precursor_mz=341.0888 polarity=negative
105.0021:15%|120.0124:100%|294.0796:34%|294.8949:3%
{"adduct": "[M-H]-", "formula": "C14H16F2N4O2S", "smiles": "CC(c1ccc(F)cc1F)n1cc(CNS(=O)(=O)C2CC2)nn1", "instrument": "Bruker timsTOF Pro 2", "collision_energy": "20 eV", "ccs": "192.3"}
